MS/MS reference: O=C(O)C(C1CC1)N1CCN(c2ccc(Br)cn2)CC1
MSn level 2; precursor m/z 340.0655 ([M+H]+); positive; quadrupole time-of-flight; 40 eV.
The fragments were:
- tall (> 30 %): 198.9873 [C7H8BrN2+] 225.0029 [C9H10BrN2+] 172.9716 [C5H6BrN2+]
- medium (5–30 %): 226.0008 155.9449 [C5H3BrN+] 242.0293 [C9H13BrN3+] 196.9717 [C7H6BrN2+]
- short (≤ 5 %): 294.0603 [C13H17BrN3+] 171.9636 [C5H5BrN2+] 119.0610 [C7H7N2+]
CCS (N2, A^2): 170.2
